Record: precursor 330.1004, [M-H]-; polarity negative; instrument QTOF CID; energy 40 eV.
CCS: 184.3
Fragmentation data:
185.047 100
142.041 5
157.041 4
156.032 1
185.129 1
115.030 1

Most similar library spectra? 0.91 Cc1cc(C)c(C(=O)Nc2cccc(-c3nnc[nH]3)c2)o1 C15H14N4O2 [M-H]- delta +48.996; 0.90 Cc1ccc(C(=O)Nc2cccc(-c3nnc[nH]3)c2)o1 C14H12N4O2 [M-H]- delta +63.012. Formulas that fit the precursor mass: C11H19F2NO8 (-0.6 ppm), C18H13N5O2 (+2.3 ppm), C16H18N3O3P (-2.7 ppm), C13H13F4N5O (+6.2 ppm), C13H21F4NS2 (+7.6 ppm); 56 CHNOPSFCl formulas within 10 ppm. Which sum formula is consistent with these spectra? C18H13N5O2. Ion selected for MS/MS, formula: C18H12N5O2-. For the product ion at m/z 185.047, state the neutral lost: C9H7NO. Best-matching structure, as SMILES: c1c(NC(=O)c2cc(-c3ccccc3)no2)cccc1-c1nnc[nH]1. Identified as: 3-phenyl-N-[3-(4H-1,2,4-triazol-3-yl)phenyl]-1,2-oxazole-5-carboxamide.
